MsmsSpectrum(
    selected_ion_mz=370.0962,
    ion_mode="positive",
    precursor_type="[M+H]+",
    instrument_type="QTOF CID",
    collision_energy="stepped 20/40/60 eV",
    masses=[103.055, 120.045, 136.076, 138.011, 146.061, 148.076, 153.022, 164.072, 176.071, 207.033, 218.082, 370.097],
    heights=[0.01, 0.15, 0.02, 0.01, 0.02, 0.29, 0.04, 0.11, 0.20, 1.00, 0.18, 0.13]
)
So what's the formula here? C19H16ClN3O3
Q: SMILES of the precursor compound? CC1Oc2ccccc2N(CCc2nc(-c3ccccc3Cl)no2)C1=O
